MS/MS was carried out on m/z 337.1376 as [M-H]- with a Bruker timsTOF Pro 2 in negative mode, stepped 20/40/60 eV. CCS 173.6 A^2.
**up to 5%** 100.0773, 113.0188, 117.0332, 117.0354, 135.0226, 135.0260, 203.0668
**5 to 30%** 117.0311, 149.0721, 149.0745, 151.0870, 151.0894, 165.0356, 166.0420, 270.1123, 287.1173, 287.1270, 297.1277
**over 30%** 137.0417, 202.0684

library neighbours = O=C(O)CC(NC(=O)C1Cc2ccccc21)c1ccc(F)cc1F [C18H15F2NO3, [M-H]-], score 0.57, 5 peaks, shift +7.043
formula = C17H20F2N2O3
smiles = CC(C)N1C(=O)CCC1C(=O)NC1(c2c(F)cccc2F)COC1
name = (2S)-N-[3-(2,6-difluorophenyl)oxetan-3-yl]-5-oxo-1-(propan-2-yl)pyrrolidine-2-carboxamide
